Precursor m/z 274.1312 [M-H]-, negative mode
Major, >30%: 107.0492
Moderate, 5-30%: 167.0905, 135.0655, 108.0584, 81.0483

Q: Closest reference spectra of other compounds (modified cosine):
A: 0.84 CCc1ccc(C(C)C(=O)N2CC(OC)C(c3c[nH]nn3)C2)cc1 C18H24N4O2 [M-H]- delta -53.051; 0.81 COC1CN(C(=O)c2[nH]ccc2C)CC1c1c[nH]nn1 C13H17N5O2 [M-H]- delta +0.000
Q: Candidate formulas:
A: C13H17N5O2 (+0.9 ppm), C8H20F3N5S (-2.5 ppm), C10H18FN5O3 (-3.2 ppm), C12H21NO6 (+5.8 ppm), C11H16F3N5 (+9.8 ppm); 12 CHNOPSFCl formulas within 10 ppm
Q: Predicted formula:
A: C13H17N5O2
Q: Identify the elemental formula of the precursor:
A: C13H16N5O2-
Q: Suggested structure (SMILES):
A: COC1CN(C(=O)c2cc[nH]c2C)CC1c1c[nH]nn1
Q: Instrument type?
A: Bruker timsTOF Pro 2
Q: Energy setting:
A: 60 eV
Q: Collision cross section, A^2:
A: 170.1
